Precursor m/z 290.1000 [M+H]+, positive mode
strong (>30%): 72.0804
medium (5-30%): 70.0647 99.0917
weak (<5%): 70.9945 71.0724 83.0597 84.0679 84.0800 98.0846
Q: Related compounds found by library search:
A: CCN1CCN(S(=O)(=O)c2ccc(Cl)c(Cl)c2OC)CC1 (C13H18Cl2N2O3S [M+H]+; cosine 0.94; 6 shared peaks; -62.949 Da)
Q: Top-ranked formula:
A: C11H19N3O2S2
Q: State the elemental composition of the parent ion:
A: C11H20N3O2S2+
Q: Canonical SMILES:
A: S(=O)(=O)(c1sc(C)nc1C)N1CCN(CC)CC1
Q: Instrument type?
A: Bruker timsTOF Pro 2
Q: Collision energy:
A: 60 eV
Q: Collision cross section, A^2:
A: 162.3
